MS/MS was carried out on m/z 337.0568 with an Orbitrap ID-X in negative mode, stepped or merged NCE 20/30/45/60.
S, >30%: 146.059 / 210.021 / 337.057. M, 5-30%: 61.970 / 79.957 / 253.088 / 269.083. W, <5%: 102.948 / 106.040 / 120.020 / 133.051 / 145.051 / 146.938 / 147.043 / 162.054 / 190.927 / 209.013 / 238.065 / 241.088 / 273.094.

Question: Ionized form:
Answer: [M-H]-
Question: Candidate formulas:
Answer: C17H17ClFO2P (+0.6 ppm), C9H12F6N4OS (+1.4 ppm), C14H12F2N4O2S (-2.4 ppm), C9H21ClFN2O4PS (+2.5 ppm), C15H18Cl2F2O2 (-3.3 ppm); 52 CHNOPSFCl formulas within 5 ppm
Question: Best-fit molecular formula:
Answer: C14H12F2N4O2S
Question: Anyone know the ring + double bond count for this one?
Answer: 10
Question: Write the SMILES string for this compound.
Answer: Cc1cc2ncc(NS(=O)(=O)Cc3cc(F)ccc3F)cn2n1
